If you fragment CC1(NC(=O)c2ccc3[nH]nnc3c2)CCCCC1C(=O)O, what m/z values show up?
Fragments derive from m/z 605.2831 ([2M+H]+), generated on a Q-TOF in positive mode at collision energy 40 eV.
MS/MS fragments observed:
m/e:
95.0858 123.0804 140.1077 146.0370 163.0616 164.0457 285.1343 303.1455
norm. int.:
11 13 13 9 55 11 57 100
CCS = 242.1
